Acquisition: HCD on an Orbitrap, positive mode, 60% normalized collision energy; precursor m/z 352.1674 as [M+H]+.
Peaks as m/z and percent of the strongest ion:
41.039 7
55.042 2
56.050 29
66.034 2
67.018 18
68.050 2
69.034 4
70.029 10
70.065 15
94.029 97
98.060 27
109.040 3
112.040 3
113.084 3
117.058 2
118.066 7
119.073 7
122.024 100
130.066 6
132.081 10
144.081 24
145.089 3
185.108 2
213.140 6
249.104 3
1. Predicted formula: C20H21N3O3
2. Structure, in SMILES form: O=C1CCCN1CCC1CN(C(=O)c2cc[nH]c(=O)c2)c2ccccc21
